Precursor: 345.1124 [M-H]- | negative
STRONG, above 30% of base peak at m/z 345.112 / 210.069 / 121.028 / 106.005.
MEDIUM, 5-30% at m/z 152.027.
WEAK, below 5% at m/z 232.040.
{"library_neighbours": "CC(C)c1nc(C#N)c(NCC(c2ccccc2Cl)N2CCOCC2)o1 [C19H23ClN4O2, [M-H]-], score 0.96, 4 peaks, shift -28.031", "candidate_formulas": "C17H19ClN4O2 (+0.1 ppm), C12H16F2N6O4 (-1.3 ppm), C12H25ClFN2O4P (-8.0 ppm), C13H25Cl2FN2O3 (-8.5 ppm), C20H15FN4O (-9.6 ppm); 87 CHNOPSFCl formulas within 10 ppm", "formula": "C17H19ClN4O2", "fragments": "210.069 C11H13ClNO-, 152.027 C8H7ClN-, 106.005 C4N3O-", "rdbe": "10", "groups": "tertiary amine, nitrile, benzene ring, morpholine, aryl chloride", "smiles": "N#Cc1nc(C)oc1NCC(c1ccccc1Cl)N1CCOCC1", "instrument": "Bruker timsTOF Pro 2", "collision_energy": "stepped 20/40/60 eV", "ccs": "184.5"}
